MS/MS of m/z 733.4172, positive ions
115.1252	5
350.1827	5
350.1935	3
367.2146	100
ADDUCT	[2M+H]+
FORMULA	C21H26N4O2
RDBE	11
GROUPS	amide, primary amine, benzene ring, pyridine
SMILES	c1ccccc1CC(NC(=O)c1cccnc1)C(=O)NC1CCC(N)CC1
INSTRUMENT	Bruker timsTOF Pro 2
COLLISION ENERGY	20 eV
CCS	283.5
